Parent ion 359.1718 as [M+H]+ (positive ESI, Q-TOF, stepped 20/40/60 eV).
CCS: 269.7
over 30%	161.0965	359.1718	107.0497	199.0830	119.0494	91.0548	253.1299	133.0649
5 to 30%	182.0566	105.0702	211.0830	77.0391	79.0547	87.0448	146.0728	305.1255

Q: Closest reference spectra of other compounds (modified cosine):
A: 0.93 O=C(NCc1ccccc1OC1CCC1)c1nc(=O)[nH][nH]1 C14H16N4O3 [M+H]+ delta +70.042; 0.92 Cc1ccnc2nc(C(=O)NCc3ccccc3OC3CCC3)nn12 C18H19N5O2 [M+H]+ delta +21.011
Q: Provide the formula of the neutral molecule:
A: C18H22N4O4
Q: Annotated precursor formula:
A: C18H23N4O4+
Q: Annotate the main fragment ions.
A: 199.0830 C7H11N4O3+; 161.0965 C11H13O+; 107.0497 C7H7O+
Q: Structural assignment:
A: c1(C(=O)NCc2ccccc2OCC2CC2)cn(C2COCC2O)nn1
Q: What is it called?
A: N-{[2-(cyclopropylmethoxy)phenyl]methyl}-1-[(3R,4S)-4-hydroxyoxolan-3-yl]-1H-1,2,3-triazole-4-carboxamide
